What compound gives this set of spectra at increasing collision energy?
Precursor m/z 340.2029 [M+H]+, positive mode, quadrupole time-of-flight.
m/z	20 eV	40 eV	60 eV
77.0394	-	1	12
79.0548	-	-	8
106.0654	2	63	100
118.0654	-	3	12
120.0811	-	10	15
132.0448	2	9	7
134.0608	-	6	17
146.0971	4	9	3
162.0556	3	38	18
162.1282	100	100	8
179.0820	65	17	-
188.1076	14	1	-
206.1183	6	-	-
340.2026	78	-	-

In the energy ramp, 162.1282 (C11H16N+) starts as the base peak and 106.0654 (C7H8N+) ends as it.
Identify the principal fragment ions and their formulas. 188.1076 C12H14NO+, 179.0820 C9H11N2O2+, 162.1282 C11H16N+, 162.0556 C9H8NO2+, 134.0608 C8H8NO+, 120.0811 C8H10N+, 118.0654 C8H8N+, 106.0654 C7H8N+. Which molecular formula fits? C20H25N3O2. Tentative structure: CCc1c(C(=O)N2CC(C(C)C)c3ccccc32)[nH]c(C)c1C(N)=O.
